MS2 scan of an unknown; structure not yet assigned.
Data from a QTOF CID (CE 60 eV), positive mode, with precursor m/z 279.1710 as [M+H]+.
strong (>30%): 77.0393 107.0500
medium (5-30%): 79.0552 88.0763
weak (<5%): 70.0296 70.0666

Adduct [M+H]+ -> M = 279.1710 - 1.0073 = 278.1637 Da
13 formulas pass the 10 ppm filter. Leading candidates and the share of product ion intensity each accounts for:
C8H22N8OS 0.0 ppm, 19%
C12H23FN2O4 -1.7 ppm, 100%
C15H22N2O3 +2.4 ppm, 100%
C13H19FN6 -6.5 ppm, 38%
C8H19FN8O2 +8.0 ppm, 100%
Equal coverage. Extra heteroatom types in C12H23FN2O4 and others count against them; C15H22N2O3 stands (+2.4 ppm, RDBE 6).
Top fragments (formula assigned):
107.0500 C7H7O+, loss of C8H16N2O2; hydroxybenzyl
88.0763 C4H10NO+, loss of C11H13NO2
79.0552 C6H7+, loss of C9H16N2O3
77.0393 C6H5+, loss of C9H18N2O3; phenyl
70.0666 C4H8N+, loss of C11H15NO3
So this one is N-[4-(4-hydroxyphenyl)butan-2-yl]morpholine-4-carboxamide, C15H22N2O3, with SMILES N1(C(=O)NC(C)CCc2ccc(O)cc2)CCOCC1.
